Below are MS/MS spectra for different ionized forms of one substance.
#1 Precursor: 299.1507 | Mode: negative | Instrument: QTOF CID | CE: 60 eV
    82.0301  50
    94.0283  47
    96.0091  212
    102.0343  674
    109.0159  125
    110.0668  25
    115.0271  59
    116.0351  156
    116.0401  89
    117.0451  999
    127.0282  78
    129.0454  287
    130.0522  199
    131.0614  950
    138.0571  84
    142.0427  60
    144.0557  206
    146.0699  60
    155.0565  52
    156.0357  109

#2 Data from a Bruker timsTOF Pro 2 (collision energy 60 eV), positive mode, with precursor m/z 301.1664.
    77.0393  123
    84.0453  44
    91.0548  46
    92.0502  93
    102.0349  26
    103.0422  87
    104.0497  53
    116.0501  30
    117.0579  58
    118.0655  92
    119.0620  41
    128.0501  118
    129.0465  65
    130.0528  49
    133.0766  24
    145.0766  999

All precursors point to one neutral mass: 300.1580 from 299.1507 as [M-H]-, 300.1591 from 301.1664 as [M+H]+.
1. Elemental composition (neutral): C16H20N4O2
2. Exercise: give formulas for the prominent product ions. from the [M+H]+ precursor, 145.0766 C9H9N2+, 129.0465 C8H5N2+, 128.0501 C9H6N+, 92.0502 C6H6N+, 77.0393 C6H5+
3. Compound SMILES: CCN1CC(C(=O)NCc2nc3ccccc3n2C)CC1=O
